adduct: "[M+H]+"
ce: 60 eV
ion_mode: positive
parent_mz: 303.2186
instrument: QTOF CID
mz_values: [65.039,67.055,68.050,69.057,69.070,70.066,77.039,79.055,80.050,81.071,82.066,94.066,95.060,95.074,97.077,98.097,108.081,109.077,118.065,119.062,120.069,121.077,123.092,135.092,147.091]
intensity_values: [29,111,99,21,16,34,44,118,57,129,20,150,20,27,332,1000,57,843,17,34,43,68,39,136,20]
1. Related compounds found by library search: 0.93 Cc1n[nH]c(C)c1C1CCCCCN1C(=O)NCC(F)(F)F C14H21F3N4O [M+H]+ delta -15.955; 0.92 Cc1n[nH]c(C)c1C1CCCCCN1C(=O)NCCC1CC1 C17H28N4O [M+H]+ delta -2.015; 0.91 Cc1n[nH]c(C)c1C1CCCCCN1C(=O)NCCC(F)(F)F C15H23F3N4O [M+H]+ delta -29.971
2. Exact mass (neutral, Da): 302.2107
3. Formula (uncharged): C17H26N4O
4. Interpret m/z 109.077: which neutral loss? C11H18N2O
5. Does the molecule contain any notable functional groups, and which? urea, pyrazole
6. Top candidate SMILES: Cc1n[nH]c(C)c1C1CCCCCN1C(=O)NC1CC=CC1
